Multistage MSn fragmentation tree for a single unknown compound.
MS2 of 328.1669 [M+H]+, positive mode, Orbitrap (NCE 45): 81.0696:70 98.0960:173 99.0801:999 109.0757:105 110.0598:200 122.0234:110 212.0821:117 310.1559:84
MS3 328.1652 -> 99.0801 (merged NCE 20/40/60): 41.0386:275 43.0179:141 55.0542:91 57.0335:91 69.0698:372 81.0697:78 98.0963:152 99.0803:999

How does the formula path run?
C18H22N3O3+ -(C12H11N3O2)-> C6H11O+
Q: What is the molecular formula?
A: C18H21N3O3
Q: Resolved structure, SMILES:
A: O=C(Nc1ccccc1)c1ccc(=O)n(CCN2CCOCC2)c1
Q: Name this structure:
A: 1-[2-(MORPHOLIN-4-YL)ETHYL]-6-OXO-N-PHENYL-1,6-DIHYDROPYRIDINE-3-CARBOXAMIDE
